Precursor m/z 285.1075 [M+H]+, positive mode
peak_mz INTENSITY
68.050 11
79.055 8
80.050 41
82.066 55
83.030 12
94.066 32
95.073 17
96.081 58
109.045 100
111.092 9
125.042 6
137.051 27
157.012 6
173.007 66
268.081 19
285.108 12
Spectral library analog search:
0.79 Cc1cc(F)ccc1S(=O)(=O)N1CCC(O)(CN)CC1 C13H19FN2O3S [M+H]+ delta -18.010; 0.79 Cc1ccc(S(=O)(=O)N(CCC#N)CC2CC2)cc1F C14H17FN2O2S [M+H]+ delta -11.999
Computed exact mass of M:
284.0995
What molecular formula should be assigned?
C13H17FN2O2S
What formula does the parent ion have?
C13H18FN2O2S+
Structural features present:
secondary amine, sulfonamide, benzene ring, pyrrolidine, aryl fluoride
SMILES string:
Cc1cccc(F)c1S(=O)(=O)N1CCC2CNCC21
Substance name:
(3aS,6aS)-1-(2-fluoro-6-methylbenzenesulfonyl)-octahydropyrrolo[2,3-c]pyrrole
MS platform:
Bruker timsTOF Pro 2
CE:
40 eV
Collision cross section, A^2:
161.5
